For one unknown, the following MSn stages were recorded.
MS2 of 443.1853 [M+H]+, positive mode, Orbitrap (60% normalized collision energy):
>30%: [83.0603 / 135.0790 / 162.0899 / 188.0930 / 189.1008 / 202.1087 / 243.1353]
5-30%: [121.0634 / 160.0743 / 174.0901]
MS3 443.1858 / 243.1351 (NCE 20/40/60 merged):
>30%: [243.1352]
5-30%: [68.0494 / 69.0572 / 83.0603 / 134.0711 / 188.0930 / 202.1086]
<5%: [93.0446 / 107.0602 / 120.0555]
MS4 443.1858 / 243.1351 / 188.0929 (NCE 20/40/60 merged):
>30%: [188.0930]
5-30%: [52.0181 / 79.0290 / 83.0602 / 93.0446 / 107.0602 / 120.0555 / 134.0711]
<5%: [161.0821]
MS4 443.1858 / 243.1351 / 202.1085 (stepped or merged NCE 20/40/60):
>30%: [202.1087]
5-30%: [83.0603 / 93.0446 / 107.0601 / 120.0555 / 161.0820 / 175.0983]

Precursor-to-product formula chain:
C21H27N6O3S+, minus C9H12O3S gives C12H15N6+, minus C3H5N gives C9H10N5+
C21H27N6O3S+, minus C9H12O3S gives C12H15N6+, minus C2H3N gives C10H12N5+
Predicted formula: C21H26N6O3S
Candidate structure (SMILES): COc1cc(S(=O)(=O)N2CCN(c3cc(-n4ccnc4C)ncn3)CC2)c(C)cc1C
